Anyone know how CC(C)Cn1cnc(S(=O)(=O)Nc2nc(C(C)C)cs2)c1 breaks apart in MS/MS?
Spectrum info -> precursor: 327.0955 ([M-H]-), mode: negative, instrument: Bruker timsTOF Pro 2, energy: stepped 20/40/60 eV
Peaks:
(63.963, 3)(O2S-)  (123.093, 52)(C7H11N2-)  (125.018, 3)(C5H5N2S-)  (139.033, 5)(C6H7N2S-)  (140.041, 28)(C6H8N2S-)  (187.055, 63)(C7H11N2O2S-)  (327.097, 100)(C13H19N4O2S2-)
Collision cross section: 178.7
